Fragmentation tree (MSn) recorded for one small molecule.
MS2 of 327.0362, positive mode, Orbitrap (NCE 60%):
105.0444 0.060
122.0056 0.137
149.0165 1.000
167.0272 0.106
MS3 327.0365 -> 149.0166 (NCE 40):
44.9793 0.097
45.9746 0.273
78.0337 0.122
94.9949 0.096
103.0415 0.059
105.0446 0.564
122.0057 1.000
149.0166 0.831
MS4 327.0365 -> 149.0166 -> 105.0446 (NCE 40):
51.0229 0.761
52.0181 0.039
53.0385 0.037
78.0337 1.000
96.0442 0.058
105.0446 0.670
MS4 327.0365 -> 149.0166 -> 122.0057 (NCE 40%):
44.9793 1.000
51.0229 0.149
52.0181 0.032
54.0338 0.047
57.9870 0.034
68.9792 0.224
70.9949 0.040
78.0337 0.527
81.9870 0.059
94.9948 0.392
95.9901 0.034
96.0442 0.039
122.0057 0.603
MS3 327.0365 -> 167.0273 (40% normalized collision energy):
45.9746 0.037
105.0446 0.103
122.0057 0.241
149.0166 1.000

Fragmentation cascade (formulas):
C15H11N4OS2+ -(C8H6N2OS)-> C7H5N2S+ -(CS)-> C6H5N2+
C15H11N4OS2+ -(C8H6N2OS)-> C7H5N2S+ -(CHN)-> C6H4NS+
Adduct	[M+H]+
Formula	C15H10N4OS2
Smiles	O=c1nc(SCc2cccc3nsnc23)[nH]c2ccccc12
